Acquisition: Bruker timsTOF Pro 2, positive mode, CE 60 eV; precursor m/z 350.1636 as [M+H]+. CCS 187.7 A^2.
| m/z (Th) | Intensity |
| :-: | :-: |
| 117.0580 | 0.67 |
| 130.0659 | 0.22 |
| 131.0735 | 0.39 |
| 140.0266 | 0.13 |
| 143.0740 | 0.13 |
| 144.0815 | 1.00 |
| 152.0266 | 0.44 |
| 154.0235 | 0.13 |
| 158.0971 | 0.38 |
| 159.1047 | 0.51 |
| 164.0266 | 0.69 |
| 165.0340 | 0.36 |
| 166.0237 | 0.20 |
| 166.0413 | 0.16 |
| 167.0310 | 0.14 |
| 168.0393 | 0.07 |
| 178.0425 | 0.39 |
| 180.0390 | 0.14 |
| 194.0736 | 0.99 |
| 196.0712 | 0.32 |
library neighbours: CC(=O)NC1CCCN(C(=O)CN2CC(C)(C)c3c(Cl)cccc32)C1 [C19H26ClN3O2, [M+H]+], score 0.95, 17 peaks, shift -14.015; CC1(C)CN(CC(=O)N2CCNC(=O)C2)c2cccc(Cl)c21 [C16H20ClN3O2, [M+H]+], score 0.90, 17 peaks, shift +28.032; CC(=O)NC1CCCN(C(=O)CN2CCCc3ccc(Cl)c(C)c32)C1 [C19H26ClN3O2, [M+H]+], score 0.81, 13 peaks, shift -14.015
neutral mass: 349.1557
formula: C18H24ClN3O2
precursor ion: C18H25ClN3O2+
fragments: 194.0736 C11H13ClN+; 164.0266 C9H7ClN+; 159.1047 C11H13N+; 144.0815 C10H10N+; 117.0580 C8H7N+
name: 2-(4-chloro-3,3-dimethyl-2,3-dihydro-1H-indol-1-yl)-N-(2-oxoazepan-3-yl)acetamide
smiles: CC1(C)CN(CC(=O)NC2CCCCNC2=O)c2cccc(Cl)c21
